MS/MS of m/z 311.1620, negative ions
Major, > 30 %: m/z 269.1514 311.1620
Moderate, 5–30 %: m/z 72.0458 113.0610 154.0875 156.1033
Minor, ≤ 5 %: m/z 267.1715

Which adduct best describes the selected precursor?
[M-H]-
State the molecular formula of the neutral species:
C15H24N2O5
Name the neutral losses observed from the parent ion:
C2H2O (ketene) to 269.1514
Substructure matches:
carboxylic acid; amide; morpholine
Deduced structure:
CC(=O)N(CC(=O)O)CC1CN(C(=O)C2CC(C)C2)CCO1
Identity:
2-(N-{[4-(3-methylcyclobutanecarbonyl)morpholin-2-yl]methyl}acetamido)acetic acid
Instrument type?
Bruker timsTOF Pro 2
Collision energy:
stepped 20/40/60 eV
CCS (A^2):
173.5
